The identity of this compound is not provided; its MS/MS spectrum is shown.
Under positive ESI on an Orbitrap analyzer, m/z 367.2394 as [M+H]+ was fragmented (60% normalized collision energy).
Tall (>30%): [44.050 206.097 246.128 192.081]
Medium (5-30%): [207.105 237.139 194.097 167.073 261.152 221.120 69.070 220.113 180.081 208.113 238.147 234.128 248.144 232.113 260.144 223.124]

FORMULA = C23H30N2O2
SMILES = O=C(C)OC1C(C)CN(C)C2Cc3c(C(C)(C)C=C)[nH]c4cccc(c34)C12
NAME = Fumigaclavine C
